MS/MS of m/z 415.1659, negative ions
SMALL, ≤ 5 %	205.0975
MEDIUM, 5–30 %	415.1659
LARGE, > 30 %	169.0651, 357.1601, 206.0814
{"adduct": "[M-H]-", "neutral_mass": "416.1736", "formula": "C25H24N2O4", "fragments": "357.1601 C23H21N2O2-, 205.0975 C11H13N2O2-, 169.0651 C12H9O-", "smiles": "O=C(COc1ccc(-c2ccccc2)cc1)Nc1ccc(C(=O)N2CCOCC2)cc1", "instrument": "Orbitrap ID-X", "collision_energy": "NCE 30%"}
